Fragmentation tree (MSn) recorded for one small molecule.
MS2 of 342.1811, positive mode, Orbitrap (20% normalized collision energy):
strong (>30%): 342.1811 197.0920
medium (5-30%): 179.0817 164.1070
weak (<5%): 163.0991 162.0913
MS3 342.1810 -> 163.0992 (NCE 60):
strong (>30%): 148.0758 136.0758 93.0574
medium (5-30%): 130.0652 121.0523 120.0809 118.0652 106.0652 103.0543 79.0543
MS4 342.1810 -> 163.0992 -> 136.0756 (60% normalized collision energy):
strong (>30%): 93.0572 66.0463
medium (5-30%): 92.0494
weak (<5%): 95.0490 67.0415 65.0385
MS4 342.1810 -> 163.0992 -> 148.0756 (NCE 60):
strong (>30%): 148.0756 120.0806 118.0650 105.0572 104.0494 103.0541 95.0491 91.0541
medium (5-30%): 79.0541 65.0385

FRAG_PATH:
C19H24N3O3+ -(C9H11N2O2)-> C10H13NO+ -(C2H3)-> C8H10NO+
C19H24N3O3+ -(C9H11N2O2)-> C10H13NO+ -(CH3)-> C9H10NO+
1. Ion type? [M+H]+
2. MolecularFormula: C19H23N3O3
3. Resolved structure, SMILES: COc1ccc2c(c1)CCCN2C(=O)c1n[nH]c2c1CC(C)OC2C
